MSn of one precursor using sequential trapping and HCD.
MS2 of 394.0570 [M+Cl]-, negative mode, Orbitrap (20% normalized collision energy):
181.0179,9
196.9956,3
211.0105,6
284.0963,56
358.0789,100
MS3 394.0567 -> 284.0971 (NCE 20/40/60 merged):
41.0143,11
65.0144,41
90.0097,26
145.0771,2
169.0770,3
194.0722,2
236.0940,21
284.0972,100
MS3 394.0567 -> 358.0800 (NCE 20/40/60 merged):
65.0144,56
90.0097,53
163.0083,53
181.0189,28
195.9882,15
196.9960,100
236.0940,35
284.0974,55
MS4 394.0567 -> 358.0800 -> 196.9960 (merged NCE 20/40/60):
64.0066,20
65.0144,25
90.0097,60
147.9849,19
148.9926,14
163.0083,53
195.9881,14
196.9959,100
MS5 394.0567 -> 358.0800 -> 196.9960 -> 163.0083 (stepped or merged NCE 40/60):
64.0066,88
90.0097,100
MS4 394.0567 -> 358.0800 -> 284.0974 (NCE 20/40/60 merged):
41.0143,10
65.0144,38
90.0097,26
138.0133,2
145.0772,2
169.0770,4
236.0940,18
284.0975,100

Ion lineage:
C16H17ClN5OS2- -(C2H3ClOS)-> C14H14N5S-
C16H17ClN5OS2- -(ClH)-> C16H16N5OS2- -(C10H11NO)-> C6H5N4S2- -(H2S)-> C6H3N4S-
C16H17ClN5OS2- -(ClH)-> C16H16N5OS2- -(C2H2OS)-> C14H14N5S-
1. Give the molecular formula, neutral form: C16H17N5OS2
2. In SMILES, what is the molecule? c1(C#N)c(SC)nc(N)nc1SCC(=O)Nc1c(C)cccc1C
3. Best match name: 2-{[2-amino-5-cyano-6-(methylsulfanyl)-4-pyrimidinyl]sulfanyl}-N-(2,6-dimethylphenyl)acetamide
